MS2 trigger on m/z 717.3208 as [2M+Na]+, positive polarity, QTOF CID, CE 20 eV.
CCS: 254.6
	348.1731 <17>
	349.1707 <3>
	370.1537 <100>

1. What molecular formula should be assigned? C18H22FN3O3
2. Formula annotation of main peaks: 370.1537 C18H22FN3NaO3+
